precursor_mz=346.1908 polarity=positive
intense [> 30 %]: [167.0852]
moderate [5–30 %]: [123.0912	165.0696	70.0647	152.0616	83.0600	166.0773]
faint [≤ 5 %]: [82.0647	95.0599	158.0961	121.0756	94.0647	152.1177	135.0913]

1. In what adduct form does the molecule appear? [M+H]+
2. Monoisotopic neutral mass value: 345.1841
3. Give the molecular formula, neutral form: C22H23N3O
4. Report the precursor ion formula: C22H24N3O+
5. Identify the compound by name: 1-{3-[(2-methyl-1H-imidazol-1-yl)methyl]azetidin-1-yl}-2,2-diphenylethan-1-one
6. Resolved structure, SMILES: Cc1nccn1CC1CN(C(=O)C(c2ccccc2)c2ccccc2)C1
7. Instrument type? Orbitrap ID-X
8. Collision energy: NCE 60%
